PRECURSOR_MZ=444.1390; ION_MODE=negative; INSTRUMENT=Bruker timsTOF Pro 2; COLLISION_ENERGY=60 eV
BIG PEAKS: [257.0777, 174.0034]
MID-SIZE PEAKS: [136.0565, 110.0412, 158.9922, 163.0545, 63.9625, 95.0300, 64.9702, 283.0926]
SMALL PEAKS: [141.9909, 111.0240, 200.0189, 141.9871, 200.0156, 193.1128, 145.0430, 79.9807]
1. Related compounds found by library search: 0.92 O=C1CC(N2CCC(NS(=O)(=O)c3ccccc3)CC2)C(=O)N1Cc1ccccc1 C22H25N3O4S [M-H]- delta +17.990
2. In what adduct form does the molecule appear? [M-H]-
3. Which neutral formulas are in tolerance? C17H31Cl2FN3O3P (-0.3 ppm), C22H24FN3O4S (-2.0 ppm), C20H30Cl2N3O2P (+2.3 ppm), C15H24FN9O2S2 (-3.5 ppm), C18H26ClFN5O3P (+3.8 ppm); 223 CHNOPSFCl formulas within 10 ppm
4. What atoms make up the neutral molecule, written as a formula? C22H24FN3O4S
5. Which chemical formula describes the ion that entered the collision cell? C22H23FN3O4S-
6. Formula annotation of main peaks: 174.0034 C6H5FNO2S-, 163.0545 C5H11N2O2S-, 158.9922 C6H4FO2S-
7. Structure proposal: O=C1CC(N2CCC(NS(=O)(=O)c3ccc(F)cc3)CC2)C(=O)N1Cc1ccccc1
